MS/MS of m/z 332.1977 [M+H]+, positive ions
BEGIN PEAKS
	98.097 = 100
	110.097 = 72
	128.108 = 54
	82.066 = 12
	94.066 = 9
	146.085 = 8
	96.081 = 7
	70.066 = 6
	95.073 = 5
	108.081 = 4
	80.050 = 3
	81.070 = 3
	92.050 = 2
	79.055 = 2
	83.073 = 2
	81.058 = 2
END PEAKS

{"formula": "C18H25N3O3", "fragments": "128.108 C7H14NO+; 110.097 C7H12N+; 98.097 C6H12N+; 94.066 C6H8N+; 82.066 C5H8N+", "smiles": "CC1(O)CCCN(CC(=O)N2c3ccccc3NC(=O)C2(C)C)C1", "instrument": "Bruker timsTOF Pro 2", "collision_energy": "60 eV", "ccs": "182.9"}
